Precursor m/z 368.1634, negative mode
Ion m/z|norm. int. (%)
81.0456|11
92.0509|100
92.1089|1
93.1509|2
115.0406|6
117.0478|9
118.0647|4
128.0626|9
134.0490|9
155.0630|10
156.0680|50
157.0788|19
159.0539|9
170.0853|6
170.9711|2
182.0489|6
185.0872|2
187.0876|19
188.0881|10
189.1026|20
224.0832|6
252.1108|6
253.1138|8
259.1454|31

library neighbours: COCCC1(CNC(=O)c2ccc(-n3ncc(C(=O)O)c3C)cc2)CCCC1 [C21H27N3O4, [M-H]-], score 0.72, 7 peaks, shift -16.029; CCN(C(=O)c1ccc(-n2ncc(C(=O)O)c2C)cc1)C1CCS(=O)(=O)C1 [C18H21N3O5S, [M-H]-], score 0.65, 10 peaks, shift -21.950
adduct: [M-H]-
neutral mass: 369.1689
candidate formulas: C17H27N3O4S (-4.2 ppm), C20H23N3O4 (+4.9 ppm), C17H24F5NO2 (-5.5 ppm), C10H21F2N9O4 (+6.0 ppm); 66 CHNOPSFCl formulas within 10 ppm
formula: C20H23N3O4
fragments: 224.0832 C13H10N3O-; 182.0489 C11H6N2O-; 170.0853 C11H10N2-; 157.0788 C10H9N2-; 155.0630 C10H7N2-; 92.0509 C6H6N-; 81.0456 C4H5N2-
groups: carboxylic acid; amide; benzene ring; pyrazole
smiles: Cc1c(C(=O)O)cnn1-c1ccc(C(=O)NC2C3CCOC3C2(C)C)cc1
instrument: Bruker timsTOF Pro 2
collision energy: 60 eV
ccs: 210.0
